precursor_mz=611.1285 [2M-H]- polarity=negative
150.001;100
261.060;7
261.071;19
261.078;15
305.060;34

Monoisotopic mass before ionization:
306.0674
Which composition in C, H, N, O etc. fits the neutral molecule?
C14H14N2O4S
Fragment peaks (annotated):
150.001 C7H4NOS-
Does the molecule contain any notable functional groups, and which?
carboxylic acid; amide; pyrrolidine; furan; thiazole
Identify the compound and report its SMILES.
CC1(C(=O)O)CCN(C(=O)c2csc(-c3ccoc3)n2)C1
Which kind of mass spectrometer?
Bruker timsTOF Pro 2
Energy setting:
60 eV
CCS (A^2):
224.7
